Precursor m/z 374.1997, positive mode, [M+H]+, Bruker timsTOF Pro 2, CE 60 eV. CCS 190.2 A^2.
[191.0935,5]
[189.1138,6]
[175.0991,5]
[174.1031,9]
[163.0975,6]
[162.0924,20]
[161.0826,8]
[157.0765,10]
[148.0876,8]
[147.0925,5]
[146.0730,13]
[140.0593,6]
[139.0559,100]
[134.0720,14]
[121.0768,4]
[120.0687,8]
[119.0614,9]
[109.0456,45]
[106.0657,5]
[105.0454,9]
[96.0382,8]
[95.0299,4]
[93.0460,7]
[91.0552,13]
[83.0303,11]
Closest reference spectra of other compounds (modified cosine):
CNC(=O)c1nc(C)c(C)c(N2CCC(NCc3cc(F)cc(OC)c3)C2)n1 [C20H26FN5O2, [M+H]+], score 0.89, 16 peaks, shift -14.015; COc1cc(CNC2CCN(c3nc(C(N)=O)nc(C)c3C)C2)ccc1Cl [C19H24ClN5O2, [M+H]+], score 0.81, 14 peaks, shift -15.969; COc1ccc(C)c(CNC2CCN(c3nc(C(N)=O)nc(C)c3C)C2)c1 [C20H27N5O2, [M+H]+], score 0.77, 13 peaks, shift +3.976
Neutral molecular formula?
C19H24FN5O2
What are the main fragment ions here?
189.1138 C10H13N4+, 174.1031 C10H12N3+, 161.0826 C8H9N4+, 157.0765 C10H9N2+, 139.0559 C8H8FO+, 109.0456 C7H6F+, 96.0382 C6H5F+, 83.0303 C5H4F+
Name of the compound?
4-[(3R)-3-{[(3-fluoro-5-methoxyphenyl)methyl]amino}pyrrolidin-1-yl]-5,6-dimethylpyrimidine-2-carboxamide
What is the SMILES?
c1(C)c(C)nc(C(N)=O)nc1N1CCC(NCc2cc(F)cc(OC)c2)C1
